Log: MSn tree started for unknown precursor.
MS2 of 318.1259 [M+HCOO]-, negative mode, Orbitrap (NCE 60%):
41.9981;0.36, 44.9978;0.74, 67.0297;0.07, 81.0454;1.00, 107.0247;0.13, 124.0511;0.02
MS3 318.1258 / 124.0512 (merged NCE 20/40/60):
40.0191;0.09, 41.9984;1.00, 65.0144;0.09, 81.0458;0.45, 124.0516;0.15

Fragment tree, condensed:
C16H17FN3O3-, minus C11H11FO2 gives C5H6N3O-
Identify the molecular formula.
C15H16FN3O
Any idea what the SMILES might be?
CC1(c2ccc(F)cc2)CC1NC(=O)Cc1ccn[nH]1
